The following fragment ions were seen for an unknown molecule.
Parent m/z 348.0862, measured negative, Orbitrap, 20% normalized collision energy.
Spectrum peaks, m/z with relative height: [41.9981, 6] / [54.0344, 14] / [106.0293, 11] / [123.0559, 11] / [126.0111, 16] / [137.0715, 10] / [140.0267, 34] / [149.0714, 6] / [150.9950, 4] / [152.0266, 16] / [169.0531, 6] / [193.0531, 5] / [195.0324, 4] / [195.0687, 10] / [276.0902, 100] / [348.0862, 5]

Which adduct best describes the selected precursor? [M-H]-. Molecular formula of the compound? C15H16ClN5O3. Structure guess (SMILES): O=C(O)Cn1cc(C(=O)N2CCN(c3cccc(Cl)c3)CC2)nn1.
